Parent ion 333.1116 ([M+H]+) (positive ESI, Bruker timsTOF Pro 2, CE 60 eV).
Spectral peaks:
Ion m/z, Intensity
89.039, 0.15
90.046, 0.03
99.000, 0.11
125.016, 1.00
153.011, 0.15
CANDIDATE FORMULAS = C16H17ClN4O2 (+1.0 ppm), C11H23ClFN2O4P (-7.5 ppm), C10H22Cl2N4O4 (+7.6 ppm), C19H21FS2 (-7.7 ppm), C11H14F6N4O (-8.6 ppm); 82 CHNOPSFCl formulas within 10 ppm
FORMULA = C16H17ClN4O2
FRAGMENTS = 153.011 C8H6ClO+, 125.016 C7H6Cl+, 90.046 C7H6+, 89.039 C7H5+
DIAGNOSTIC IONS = 125.016 = chlorobenzyl
GROUPS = amide, benzene ring, pyrrolidine, pyrimidine, aryl chloride
SMILES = Cc1c(Cl)cccc1C(=O)N1CCC(c2cc(O)nc(N)n2)C1
NAME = 2-amino-6-[1-(3-chloro-2-methylbenzoyl)pyrrolidin-3-yl]pyrimidin-4-ol
